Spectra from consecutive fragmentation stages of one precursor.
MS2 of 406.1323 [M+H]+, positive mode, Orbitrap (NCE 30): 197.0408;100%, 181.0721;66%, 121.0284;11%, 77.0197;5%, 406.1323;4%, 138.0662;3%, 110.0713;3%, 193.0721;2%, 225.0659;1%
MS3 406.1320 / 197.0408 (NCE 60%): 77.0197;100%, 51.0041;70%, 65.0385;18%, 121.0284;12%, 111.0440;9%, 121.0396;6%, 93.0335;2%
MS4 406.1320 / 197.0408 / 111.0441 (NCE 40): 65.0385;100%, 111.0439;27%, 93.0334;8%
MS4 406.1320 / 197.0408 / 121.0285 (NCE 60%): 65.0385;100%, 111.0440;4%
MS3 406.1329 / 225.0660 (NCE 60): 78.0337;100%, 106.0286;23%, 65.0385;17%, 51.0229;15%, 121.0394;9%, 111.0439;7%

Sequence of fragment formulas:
C18H18F2N5O4+, minus C8H11N5O2 gives C10H7F2O2+, minus C3H2F2 gives C7H5O2+
C18H18F2N5O4+, minus C5H9F2N3O2 gives C13H9N2O2+
1. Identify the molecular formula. C18H17F2N5O4
2. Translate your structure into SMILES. Cn1ccnc1C1(CNC(=O)c2ccc(OC3CC3(F)F)cc2)NC(=O)NC1=O
